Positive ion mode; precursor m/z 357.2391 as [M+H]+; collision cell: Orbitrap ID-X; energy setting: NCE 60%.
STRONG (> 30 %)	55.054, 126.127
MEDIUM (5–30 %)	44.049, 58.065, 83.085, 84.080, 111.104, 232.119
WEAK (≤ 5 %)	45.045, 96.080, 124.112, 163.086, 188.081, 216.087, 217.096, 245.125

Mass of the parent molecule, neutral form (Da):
356.2325
The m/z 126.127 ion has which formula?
C8H16N+
Going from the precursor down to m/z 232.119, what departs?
C8H15N
What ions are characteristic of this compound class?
84.080 = tetrahydropyridinium (piperidine type)
Molecular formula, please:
C19H28N6O
What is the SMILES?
CCOc1ccc(Nc2nc(N)nc(CN3CC(C)CC(C)C3)n2)cc1
